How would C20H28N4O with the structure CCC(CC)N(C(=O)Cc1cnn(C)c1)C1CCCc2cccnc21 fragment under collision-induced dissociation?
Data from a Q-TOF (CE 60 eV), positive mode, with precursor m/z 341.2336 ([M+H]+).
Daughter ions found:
m/z 117.058 / 999; 132.081 / 962; 95.061 / 376; 130.066 / 248; 115.055 / 65; 123.056 / 30; 90.047 / 26; 89.039 / 22.
